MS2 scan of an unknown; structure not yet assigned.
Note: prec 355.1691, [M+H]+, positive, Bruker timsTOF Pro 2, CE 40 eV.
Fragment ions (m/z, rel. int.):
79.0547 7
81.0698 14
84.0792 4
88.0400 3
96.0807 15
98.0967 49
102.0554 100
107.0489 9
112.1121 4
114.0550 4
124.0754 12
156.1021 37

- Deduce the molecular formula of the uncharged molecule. C17H26N2O4S
- Which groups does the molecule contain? methoxy; urea; benzene ring
- Which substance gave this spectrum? N-{[4-(ethanesulfonyl)phenyl]methyl}-4-methoxyazepane-1-carboxamide
- Give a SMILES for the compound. CCS(=O)(=O)c1ccc(CNC(=O)N2CCCC(OC)CC2)cc1
